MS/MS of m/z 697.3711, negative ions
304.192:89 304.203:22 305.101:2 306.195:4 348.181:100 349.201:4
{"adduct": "[2M-H]-", "formula": "C19H27NO5", "groups": "carboxylic acid; amide; furan", "smiles": "CCOC1CC(NC(=O)c2c(C)coc2CC(=O)O)C12CCCCC2", "instrument": "Bruker timsTOF Pro 2", "collision_energy": "20 eV", "ccs": "259.9"}
